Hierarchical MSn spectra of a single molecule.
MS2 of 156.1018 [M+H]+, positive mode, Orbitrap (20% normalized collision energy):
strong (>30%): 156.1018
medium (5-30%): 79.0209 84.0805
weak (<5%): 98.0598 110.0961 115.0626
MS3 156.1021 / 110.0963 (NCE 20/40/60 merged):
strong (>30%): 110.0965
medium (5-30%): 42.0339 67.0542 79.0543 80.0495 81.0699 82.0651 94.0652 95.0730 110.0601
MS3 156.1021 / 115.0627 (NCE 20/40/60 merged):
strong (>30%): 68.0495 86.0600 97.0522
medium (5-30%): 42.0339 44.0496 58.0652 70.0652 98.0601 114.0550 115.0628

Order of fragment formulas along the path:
C8H14NO2+, minus CH2O2 gives C7H12N+
C8H14NO2+, minus C3H5 gives C5H9NO2+
formula	C8H13NO2
smiles	CN1C2CC(O)CC1C1OC12
name	Scopine
